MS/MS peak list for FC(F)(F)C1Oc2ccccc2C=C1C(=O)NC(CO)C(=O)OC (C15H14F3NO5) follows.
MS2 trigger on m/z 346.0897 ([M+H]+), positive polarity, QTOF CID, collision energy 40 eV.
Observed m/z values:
Mass,Relative,annotation
133.0455,22,
151.0359,2,C9H5F2+
163.0361,9,
177.0351,98,
182.0333,6,C10H5F3+
183.0419,38,C10H6F3+
199.0368,15,C10H6F3O+
227.0320,100,C11H6F3O2+
CCS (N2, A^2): 171.0
